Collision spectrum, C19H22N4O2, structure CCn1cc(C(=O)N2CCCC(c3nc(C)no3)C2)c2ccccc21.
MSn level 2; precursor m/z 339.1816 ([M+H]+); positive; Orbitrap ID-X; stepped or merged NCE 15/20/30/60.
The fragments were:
mz,intensity,formula
116.049,4,C8H6N+
144.044,23,C9H6NO+
144.080,6,C10H10N+
157.052,3,
172.076,100,C11H10NO+
339.182,4,C19H23N4O2+
